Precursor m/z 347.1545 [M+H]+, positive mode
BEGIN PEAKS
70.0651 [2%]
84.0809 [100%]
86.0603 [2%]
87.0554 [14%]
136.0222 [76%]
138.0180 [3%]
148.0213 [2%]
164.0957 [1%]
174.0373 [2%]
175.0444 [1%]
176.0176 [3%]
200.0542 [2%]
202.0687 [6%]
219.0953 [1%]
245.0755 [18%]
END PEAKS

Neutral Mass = 346.1463
Formula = C17H22N4O2S
Smiles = CC(=O)NCCNC(=O)N1CCCCC1c1nc2ccccc2s1
Instrument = Bruker timsTOF Pro 2
Collision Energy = 40 eV
Ccs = 175.7
